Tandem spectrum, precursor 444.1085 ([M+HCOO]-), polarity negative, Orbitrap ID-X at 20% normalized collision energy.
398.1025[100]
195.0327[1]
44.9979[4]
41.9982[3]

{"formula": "C19H18ClN5O3", "smiles": "N(C(=O)c1cc(N2CCNC2=O)ccc1Cl)c1ccc2c(c1)CCN2C(N)=O"}
